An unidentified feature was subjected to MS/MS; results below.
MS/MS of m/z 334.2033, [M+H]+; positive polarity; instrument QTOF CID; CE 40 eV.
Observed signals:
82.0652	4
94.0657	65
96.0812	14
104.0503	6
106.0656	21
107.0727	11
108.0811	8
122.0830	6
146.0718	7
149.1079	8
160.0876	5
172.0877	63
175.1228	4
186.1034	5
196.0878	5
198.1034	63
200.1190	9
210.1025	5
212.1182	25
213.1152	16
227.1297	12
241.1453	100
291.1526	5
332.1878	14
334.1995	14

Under [M+H]+, neutral M equals 334.2033 - 1.0073 = 333.1960 Da.
Within 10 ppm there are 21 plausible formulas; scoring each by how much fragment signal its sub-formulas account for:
C17H24FN5O -1.4 ppm, 97%
C20H23N5 +2.0 ppm, 98%
C17H27N5S -8.1 ppm, 94%
Tie-break: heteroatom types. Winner C20H23N5 (+2.0 ppm, RDBE 12); runner-up C17H24FN5O needs more element kinds.
Main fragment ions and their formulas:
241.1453 C14H17N4+, loss of C6H7N
227.1297 C13H15N4+, loss of C7H9N
213.1152 C12H13N4+, loss of C8H11N
212.1182 C13H14N3+, loss of C7H10N2
198.1034 C12H12N3+, loss of C8H12N2
172.0877 C10H10N3+, loss of C10H14N2
106.0656 C7H8N+, loss of C13H16N4
96.0812 C6H10N+, loss of C14H14N4
94.0657 C6H8N+, loss of C14H16N4
Final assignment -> 2-methyl-4-{[3-(5-phenyl-1H-1,2,4-triazol-3-yl)piperidin-1-yl]methyl}pyridine, C20H23N5, Cc1cc(CN2CCCC(c3n[nH]c(-c4ccccc4)n3)C2)ccn1
Stereochemical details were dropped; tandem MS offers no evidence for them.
